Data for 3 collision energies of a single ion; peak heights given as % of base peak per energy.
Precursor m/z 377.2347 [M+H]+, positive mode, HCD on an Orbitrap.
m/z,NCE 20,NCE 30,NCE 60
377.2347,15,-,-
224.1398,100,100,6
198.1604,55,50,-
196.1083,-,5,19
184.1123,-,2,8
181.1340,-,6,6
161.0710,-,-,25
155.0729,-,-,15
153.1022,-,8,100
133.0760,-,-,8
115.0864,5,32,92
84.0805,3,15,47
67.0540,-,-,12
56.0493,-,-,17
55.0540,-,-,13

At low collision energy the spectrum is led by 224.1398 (C11H18N3O2+); at high energy, 153.1022 (C8H13N2O+) takes over.
Which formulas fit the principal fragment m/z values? 224.1398 C11H18N3O2+; 198.1604 C10H20N3O+; 196.1083 C9H14N3O2+; 161.0710 C9H9N2O+; 153.1022 C8H13N2O+; 115.0864 C5H11N2O+; 84.0805 C5H10N+; 67.0540 C5H7+
Assigned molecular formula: C20H29FN4O2
Predicted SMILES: CCN1CCN(C2CCN(C(=O)NC(C)Cc3ccccc3F)CC2)C1=O
